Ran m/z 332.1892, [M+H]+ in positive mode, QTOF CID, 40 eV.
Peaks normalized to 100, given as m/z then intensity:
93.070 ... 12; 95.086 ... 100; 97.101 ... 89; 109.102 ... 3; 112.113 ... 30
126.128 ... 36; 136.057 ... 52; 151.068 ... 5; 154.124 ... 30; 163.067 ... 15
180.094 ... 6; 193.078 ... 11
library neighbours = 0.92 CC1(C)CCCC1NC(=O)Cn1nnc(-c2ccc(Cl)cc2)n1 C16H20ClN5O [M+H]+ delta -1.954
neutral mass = 331.1808
candidate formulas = C17H22FN5O (+3.3 ppm), C11H24F3N5O3 (-3.6 ppm), C9H26FN7O3S (+5.2 ppm); 23 CHNOPSFCl formulas within 10 ppm
formula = C17H22FN5O
precursor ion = C17H23FN5O+
smiles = Cc1cc(-c2nnn(CC(=O)NC3CCC(C)CC3)n2)ccc1F
